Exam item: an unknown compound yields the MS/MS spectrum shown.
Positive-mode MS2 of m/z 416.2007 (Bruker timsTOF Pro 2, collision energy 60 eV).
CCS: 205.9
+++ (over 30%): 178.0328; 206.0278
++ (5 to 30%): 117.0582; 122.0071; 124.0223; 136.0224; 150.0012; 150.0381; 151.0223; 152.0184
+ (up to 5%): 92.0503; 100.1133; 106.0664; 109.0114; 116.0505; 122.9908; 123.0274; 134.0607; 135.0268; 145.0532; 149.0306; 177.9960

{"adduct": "[M+H]+", "formula": "C22H29N3O3S", "groups": "amide, lactam, thioether, benzene ring, piperidine", "smiles": "C1CCCCN(C(=O)C2CCN(C(=O)c3ccc4c(c3)NC(=O)CCS4)CC2)C1"}
